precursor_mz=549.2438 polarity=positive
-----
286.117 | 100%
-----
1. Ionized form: [2M+Na]+
2. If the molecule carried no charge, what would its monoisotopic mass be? 263.1270
3. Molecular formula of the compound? C13H17N3O3
4. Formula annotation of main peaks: 286.117 C13H17N3NaO3+
5. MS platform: Bruker timsTOF Pro 2
6. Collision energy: 20 eV
7. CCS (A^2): 236.8
